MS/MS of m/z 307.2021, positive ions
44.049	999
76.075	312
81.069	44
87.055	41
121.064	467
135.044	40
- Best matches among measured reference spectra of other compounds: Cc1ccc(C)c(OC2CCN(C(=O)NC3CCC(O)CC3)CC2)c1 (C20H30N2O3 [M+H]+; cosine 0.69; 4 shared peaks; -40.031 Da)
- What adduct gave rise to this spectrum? [M+H]+
- Candidate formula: C17H26N2O3
- Deduce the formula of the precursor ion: C17H27N2O3+
- Which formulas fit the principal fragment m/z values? 121.064 C8H9O+; 87.055 C3H7N2O+; 81.069 C6H9+; 76.075 C3H10NO+; 44.049 C2H6N+
- What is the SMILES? COCCNC(=O)NCC1(c2ccc(OC)cc2)CCCC1
- MS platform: Orbitrap ID-X
- CE: NCE 60%
